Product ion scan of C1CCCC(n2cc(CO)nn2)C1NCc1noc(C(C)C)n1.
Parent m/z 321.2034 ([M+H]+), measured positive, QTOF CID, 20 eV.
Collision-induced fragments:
[96.081, 3]
[110.097, 11]
[135.092, 6]
[142.098, 6]
[152.118, 12]
[222.161, 100]
[263.188, 2]
[275.187, 15]
[293.198, 4]
[321.204, 3]
